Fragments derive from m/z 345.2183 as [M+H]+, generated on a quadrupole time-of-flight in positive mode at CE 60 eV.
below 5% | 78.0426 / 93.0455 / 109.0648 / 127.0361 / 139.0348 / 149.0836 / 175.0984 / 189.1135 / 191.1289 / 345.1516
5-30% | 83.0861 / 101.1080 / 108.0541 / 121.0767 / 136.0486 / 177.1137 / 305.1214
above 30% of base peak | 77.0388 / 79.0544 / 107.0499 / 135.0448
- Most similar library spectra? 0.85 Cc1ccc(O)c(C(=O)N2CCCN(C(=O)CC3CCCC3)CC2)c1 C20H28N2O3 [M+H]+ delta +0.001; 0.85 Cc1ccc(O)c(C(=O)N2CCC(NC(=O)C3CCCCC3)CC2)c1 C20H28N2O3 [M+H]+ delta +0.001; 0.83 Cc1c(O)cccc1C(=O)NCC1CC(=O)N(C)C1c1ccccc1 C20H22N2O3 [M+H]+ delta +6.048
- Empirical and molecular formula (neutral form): C20H28N2O3
- Which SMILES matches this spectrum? Oc1ccc(C(=O)N2CCCN(C(=O)CC3CCCC3)CC2)cc1C
